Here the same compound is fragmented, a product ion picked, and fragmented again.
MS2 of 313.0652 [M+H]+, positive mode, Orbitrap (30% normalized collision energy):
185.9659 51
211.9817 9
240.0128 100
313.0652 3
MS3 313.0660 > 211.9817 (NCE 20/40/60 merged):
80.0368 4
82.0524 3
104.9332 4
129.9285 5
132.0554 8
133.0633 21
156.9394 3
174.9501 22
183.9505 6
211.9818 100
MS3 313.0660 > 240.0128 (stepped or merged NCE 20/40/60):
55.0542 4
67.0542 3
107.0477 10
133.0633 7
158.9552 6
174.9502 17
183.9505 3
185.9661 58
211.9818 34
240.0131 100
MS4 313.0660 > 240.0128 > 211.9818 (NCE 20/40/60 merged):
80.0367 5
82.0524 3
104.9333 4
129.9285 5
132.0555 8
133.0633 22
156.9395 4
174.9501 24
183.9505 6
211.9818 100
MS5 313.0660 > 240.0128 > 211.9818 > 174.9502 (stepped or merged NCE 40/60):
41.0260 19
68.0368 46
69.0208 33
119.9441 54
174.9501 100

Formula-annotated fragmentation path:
C12H18BrN4O+ -(C5H11NO)-> C7H7BrN3+
C12H18BrN4O+ -(C3H7NO)-> C9H11BrN3+ -(C2H4)-> C7H7BrN3+
Formula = C12H17BrN4O
Smiles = CC(=O)N(C)C1CCN(c2ncc(Br)cn2)CC1
